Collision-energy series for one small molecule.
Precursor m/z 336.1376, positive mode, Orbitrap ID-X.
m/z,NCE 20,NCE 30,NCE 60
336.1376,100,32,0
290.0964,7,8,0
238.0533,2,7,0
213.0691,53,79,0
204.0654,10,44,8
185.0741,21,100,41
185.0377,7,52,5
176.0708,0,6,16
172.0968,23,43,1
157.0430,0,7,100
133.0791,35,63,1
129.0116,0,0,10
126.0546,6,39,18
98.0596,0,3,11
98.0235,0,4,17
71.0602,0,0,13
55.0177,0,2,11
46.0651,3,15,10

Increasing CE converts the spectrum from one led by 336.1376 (C16H22N3O3S+) to one led by 157.0430 (C6H9N2OS+).
What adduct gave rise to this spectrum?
[M+H]+
What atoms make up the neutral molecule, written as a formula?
C16H21N3O3S
Any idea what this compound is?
3-ethyl-2-(ethylimino)-N-(2-methoxyphenyl)-4-oxo-1,3-thiazinane-6-carboxamide
Can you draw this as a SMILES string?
CCN=C1SC(C(=O)Nc2ccccc2OC)CC(=O)N1CC
